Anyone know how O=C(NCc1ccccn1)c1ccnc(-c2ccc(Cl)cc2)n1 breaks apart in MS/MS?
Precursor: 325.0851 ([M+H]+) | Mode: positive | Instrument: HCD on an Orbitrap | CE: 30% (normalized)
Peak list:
                 mass    Relative intensity                   Ion
=================================================================
             325.0850                   317          C17H14ClN4O+
             307.0746                   584           C17H12ClN4+
             289.1086                    20            C17H13N4O+
             271.0981                    43             C17H11N4+
             191.0370                   232            C10H8ClN2+
             189.0214                    42            C10H6ClN2+
             135.0552                   118              C7H7N2O+
             110.0599                   999
             107.0603                    34               C6H7N2+
              92.0495                    49                C6H6N+
              65.0385                    21
